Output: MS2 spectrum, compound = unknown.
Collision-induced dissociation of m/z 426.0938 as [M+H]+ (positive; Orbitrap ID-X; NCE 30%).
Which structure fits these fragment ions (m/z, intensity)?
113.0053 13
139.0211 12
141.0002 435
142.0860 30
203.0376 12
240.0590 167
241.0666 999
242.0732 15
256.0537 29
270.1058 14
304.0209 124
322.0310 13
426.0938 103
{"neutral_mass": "425.0868", "precursor_ion": "C21H20N3O3S2+", "formula": "C21H19N3O3S2", "smiles": "CCOc1ccccc1S(=O)(=O)Nc1cccc(-c2nc3cccnc3s2)c1C"}
